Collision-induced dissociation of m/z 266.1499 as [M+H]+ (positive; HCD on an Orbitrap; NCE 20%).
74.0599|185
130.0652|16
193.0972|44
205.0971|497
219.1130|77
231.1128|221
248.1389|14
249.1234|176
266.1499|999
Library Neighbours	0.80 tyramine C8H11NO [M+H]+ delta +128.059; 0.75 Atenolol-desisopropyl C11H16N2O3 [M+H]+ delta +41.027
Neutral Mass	265.1426
Formula	C13H19N3O3
Fragments	231.1128 C13H15N2O2+; 205.0971 C11H13N2O2+; 74.0599 C3H8NO+
Rdbe	6
Smiles	NCC(O)CNc1ccc(N2CCOCC2=O)cc1
Name	4-[4-[[(2S)-3-amino-2-hydroxypropyl]amino]phenyl]morpholin-3-one
